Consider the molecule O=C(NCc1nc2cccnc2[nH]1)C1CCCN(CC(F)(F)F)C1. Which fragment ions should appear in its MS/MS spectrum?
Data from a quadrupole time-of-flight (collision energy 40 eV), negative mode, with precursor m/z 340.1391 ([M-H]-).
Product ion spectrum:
118.041=16
131.048=7
147.068=100
149.073=5
169.078=4
189.083=2
320.132=5
340.137=4
